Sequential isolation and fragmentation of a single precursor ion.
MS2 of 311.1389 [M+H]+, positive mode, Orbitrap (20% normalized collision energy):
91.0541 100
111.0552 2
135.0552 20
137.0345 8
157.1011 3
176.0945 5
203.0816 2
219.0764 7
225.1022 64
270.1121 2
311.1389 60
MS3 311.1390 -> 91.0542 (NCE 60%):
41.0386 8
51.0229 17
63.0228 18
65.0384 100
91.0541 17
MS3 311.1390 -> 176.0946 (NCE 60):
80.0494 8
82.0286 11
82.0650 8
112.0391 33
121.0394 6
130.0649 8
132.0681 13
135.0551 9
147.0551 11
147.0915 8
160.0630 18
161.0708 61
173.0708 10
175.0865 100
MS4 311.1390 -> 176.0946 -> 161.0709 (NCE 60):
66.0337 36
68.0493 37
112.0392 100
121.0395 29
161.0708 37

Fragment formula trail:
C18H19N2O3+ -(C11H12N2O3)-> C7H7+
C18H19N2O3+ -(C8H7O2)-> C10H12N2O+ -(CH3)-> C9H9N2O+
formula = C18H18N2O3
smiles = Cc1nc2c(OCc3ccccc3)cccn2c(=O)c1CCO
